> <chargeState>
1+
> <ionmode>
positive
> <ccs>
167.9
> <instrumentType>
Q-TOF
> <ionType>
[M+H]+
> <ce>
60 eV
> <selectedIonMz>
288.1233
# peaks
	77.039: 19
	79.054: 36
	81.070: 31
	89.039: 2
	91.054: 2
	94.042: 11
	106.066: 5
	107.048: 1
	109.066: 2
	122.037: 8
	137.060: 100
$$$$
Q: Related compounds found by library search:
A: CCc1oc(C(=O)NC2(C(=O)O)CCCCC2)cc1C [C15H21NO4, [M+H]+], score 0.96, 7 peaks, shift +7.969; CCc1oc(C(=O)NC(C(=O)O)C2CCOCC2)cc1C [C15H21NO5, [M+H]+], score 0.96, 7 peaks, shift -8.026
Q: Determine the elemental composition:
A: C16H17NO4
Q: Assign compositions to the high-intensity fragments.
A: 137.060 C8H9O2+; 94.042 C6H6O+; 81.070 C6H9+; 79.054 C6H7+; 77.039 C6H5+
Q: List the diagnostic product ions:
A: 77.039 = phenyl
Q: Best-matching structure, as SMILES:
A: CCc1oc(C(=O)NC(C(=O)O)c2ccccc2)cc1C
